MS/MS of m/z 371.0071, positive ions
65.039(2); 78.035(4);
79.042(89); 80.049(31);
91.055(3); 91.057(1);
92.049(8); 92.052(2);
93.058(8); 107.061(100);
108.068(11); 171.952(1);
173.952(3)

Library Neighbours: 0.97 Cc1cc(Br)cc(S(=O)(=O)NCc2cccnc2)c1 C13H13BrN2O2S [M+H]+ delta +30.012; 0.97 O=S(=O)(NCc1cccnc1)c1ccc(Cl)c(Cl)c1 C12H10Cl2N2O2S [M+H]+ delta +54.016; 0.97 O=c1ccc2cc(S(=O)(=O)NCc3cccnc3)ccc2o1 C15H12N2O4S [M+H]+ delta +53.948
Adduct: [M+H]+
Formula: C14H15BrN2O3S
Smiles: CCOc1cc(S(=O)(=O)NCc2cccnc2)ccc1Br
Instrument: Bruker timsTOF Pro 2
Collision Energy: 60 eV
Ccs: 182.1
